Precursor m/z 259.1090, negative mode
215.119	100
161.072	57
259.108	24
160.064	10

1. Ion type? [M-H]-
2. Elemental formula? C14H16N2O3
3. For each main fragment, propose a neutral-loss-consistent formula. 215.119 C13H15N2O-; 161.072 C9H9N2O-; 160.064 C9H8N2O-
4. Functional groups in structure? carboxylic acid, benzene ring, pyrrolidine
5. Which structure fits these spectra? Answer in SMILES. Cc1cc(C)c2oc(N3CCC(C(=O)O)C3)nc2c1
6. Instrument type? Bruker timsTOF Pro 2
7. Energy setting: 20 eV
8. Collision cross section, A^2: 185.6
